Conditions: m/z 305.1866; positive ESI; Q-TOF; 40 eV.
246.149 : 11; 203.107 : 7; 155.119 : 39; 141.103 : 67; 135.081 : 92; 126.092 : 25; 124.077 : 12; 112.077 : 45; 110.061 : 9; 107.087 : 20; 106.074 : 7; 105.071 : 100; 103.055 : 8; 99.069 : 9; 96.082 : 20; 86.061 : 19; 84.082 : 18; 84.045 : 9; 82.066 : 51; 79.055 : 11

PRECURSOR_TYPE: [M+H]+. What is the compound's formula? C17H24N2O3. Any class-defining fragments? 84.082 = tetrahydropyridinium (piperidine type). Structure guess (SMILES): CNC(=O)C1CCN(C(=O)COc2cccc(C)c2C)CC1.
